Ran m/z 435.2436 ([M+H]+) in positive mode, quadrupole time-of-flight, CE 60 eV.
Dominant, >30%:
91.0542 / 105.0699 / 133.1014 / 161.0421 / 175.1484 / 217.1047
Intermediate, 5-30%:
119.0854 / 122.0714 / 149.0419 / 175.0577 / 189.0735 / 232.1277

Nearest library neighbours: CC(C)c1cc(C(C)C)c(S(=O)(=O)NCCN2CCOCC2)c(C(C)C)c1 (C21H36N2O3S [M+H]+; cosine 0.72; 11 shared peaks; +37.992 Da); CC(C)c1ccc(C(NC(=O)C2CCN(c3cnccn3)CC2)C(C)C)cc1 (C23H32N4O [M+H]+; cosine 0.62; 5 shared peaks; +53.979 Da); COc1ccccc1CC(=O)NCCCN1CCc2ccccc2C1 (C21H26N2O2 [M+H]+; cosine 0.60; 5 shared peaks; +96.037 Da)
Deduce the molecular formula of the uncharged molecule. C22H34N4O3S
Inferred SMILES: CC(C)c1cc(C(C)C)c(S(=O)(=O)NCc2nnc(C3CCOC3)[nH]2)c(C(C)C)c1
